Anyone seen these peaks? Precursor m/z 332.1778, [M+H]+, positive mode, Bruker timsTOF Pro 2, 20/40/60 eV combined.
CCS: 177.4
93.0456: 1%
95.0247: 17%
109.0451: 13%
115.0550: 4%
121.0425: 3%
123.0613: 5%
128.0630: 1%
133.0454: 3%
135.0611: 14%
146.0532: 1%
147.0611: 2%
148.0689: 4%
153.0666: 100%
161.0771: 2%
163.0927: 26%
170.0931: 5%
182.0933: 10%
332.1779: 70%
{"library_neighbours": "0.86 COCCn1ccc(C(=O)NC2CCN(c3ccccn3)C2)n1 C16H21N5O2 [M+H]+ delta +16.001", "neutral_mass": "331.1696", "formula": "C18H22FN3O2", "fragments": "182.0933 C8H12N3O2+; 170.0931 C7H12N3O2+; 163.0927 C11H12F+; 153.0666 C7H9N2O2+; 148.0689 C10H9F+; 135.0611 C9H8F+; 123.0613 C8H8F+; 109.0451 C7H6F+", "smiles": "O=C(c1ccn(CCOC)n1)N1CC(C)CC1c1ccccc1F"}
